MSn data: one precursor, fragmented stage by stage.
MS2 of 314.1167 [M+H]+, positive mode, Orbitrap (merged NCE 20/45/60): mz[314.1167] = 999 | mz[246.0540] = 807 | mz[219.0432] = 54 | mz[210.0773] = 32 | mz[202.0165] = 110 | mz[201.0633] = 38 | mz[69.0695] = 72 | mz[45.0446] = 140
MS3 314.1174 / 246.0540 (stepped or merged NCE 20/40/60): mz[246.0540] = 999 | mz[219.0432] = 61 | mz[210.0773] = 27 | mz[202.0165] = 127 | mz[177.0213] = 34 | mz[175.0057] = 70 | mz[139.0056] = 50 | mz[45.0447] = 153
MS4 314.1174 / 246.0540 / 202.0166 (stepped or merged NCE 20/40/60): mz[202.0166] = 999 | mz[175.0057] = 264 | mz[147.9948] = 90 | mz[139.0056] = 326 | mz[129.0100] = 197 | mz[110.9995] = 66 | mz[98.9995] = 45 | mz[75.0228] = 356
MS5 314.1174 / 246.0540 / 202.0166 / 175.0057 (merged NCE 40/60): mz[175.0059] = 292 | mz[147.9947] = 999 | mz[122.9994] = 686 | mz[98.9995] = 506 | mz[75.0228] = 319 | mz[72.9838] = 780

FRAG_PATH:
C16H17ClN5+, minus C5H8 gives C11H9ClN5+, minus CH4N2 gives C10H5ClN3+, minus CHN gives C9H4ClN2+
{"formula": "C16H16ClN5", "smiles": "Clc1ccccc1-n1ncc2c(NC3CCCC3)ncnc21"}
